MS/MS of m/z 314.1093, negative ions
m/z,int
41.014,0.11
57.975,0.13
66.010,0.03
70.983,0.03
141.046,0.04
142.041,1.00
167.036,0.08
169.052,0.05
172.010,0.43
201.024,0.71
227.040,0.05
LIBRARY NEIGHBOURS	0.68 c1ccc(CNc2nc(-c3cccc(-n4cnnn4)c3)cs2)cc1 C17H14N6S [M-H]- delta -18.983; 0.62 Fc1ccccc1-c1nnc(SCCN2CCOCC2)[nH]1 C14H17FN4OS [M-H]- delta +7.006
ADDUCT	[M-H]-
FORMULA	C15H17N5OS
RDBE	10
SMILES	c1ccc2c(c1)[nH]c1nc(SCCN3CCOCC3)nnc12
NAME	3-[(2-morpholin-4-ylethyl)thio]-5H-[1,2,4]triazino[5,6-b]indole
INSTRUMENT	Orbitrap ID-X
COLLISION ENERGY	NCE 60
